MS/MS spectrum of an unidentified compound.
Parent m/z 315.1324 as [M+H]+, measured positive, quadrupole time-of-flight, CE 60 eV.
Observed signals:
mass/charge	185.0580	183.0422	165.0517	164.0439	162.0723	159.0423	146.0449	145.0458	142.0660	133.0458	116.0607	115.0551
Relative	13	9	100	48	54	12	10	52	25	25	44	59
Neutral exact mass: 314.1242. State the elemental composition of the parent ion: C15H18F3N2O2+. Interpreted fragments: 185.0580 C10H8F3+, 183.0422 C10H6F3+, 159.0423 C8H6F3+, 116.0607 C9H8+. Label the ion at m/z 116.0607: C9H8+. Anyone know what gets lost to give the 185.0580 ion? C5H10N2O2. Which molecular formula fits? C15H17F3N2O2. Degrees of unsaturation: 7. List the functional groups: amide; benzene ring; trifluoromethyl. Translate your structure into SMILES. FC(F)(F)c1ccccc1C1CC1NC(=O)CNC(=O)CC.
